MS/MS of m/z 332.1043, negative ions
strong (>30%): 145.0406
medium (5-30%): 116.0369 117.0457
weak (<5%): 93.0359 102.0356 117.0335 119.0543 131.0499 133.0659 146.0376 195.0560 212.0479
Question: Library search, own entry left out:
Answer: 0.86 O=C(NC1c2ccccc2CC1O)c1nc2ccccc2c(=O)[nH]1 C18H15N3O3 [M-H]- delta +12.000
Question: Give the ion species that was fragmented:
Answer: [M-H]-
Question: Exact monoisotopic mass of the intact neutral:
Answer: 333.1113
Question: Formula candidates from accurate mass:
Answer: C19H15N3O3 (+0.7 ppm), C13H20ClF4NO2 (-0.9 ppm), C17H20NO4P (-4.3 ppm), C11H16FN5O6 (+9.4 ppm); 69 CHNOPSFCl formulas within 10 ppm
Question: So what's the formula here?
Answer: C19H15N3O3
Question: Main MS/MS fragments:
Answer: 145.0406 C8H5N2O-; 133.0659 C9H9O-; 117.0457 C7H5N2-
Question: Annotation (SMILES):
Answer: Cc1c(CNC(=O)c2nc3ccccc3c(=O)[nH]2)oc2ccccc12
Question: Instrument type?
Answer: Bruker timsTOF Pro 2
Question: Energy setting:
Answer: 60 eV
Question: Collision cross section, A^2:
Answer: 186.8
